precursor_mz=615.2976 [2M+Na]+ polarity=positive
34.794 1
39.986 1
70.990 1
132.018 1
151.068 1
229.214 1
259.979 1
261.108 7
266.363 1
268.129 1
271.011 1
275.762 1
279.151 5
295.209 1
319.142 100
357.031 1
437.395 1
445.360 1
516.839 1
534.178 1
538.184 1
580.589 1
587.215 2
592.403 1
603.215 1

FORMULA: C15H21FN2O3
SMILES: COc1cc(F)cc(CN2CCCC(O)(CC(N)=O)C2)c1
INSTRUMENT: Bruker timsTOF Pro 2
COLLISION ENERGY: 60 eV
CCS: 231.9
